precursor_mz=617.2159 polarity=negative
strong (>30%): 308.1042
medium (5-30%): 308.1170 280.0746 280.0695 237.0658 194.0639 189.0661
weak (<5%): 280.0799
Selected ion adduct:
[2M-H]-
Anyone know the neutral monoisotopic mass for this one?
309.1113
Give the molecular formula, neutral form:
C17H15N3O3
Main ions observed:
308.1042 C17H14N3O3-; 280.0746 C15H10N3O3-; 189.0661 C10H9N2O2-
Structure, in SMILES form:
CCn1c(=O)[nH]c2cc(C(=O)Nc3ccccc3)ccc2c1=O
Which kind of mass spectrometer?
Bruker timsTOF Pro 2
Energy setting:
60 eV
Collision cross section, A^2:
244.9
